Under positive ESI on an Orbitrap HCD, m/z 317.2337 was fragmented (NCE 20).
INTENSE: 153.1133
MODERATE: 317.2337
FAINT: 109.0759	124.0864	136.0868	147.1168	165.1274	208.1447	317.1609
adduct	[M+H]+
neutral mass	316.2263
formula	C18H28N4O
fragments	153.1133 C7H13N4+, 136.0868 C7H10N3+
smiles	Cn1nc(C2CC2)nc1CNC1(CO)C2CC3CC(C2)CC1C3
